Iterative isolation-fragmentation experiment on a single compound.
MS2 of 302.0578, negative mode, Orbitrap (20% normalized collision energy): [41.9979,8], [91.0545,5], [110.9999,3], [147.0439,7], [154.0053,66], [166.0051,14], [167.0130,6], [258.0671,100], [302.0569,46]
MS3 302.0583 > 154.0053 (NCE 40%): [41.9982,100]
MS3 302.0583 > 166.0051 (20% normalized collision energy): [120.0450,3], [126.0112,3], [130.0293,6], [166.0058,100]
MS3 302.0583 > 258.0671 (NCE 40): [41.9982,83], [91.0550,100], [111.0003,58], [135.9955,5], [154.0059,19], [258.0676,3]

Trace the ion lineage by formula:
C16H13ClNO3- -(CO2)-> C15H13ClNO-
Precursor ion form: [M-H]-. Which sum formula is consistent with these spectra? C16H14ClNO3. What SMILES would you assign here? c1cc(Cl)ccc1C(=O)NC(Cc1ccccc1)C(=O)O.
